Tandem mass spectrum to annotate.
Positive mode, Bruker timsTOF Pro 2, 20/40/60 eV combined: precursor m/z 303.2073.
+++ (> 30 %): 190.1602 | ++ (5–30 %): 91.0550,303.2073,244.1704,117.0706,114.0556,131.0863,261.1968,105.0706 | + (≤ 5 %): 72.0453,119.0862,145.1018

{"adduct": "[M+H]+", "diagnostic_ions": "91.0550 = benzyl/tropylium", "formula": "C18H26N2O2", "rdbe": "7", "name": "N-{3-oxo-3-[2-(1-phenylpropyl)pyrrolidin-1-yl]propyl}acetamide", "smiles": "CCC(c1ccccc1)C1CCCN1C(=O)CCNC(C)=O"}
